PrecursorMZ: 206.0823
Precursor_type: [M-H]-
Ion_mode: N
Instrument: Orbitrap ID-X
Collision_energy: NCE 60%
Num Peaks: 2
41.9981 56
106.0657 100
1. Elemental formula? C11H13NO3
2. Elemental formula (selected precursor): C11H12NO3-
3. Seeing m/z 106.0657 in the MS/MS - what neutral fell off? C4H4O3
4. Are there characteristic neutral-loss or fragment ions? 41.9981 = cyanate
5. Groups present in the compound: carboxylic acid; amide; benzene ring
6. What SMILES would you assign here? Cc1cc(C)cc(C(=O)NCC(=O)O)c1
7. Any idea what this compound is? 3,5-dimethylbenzoic acid glycine
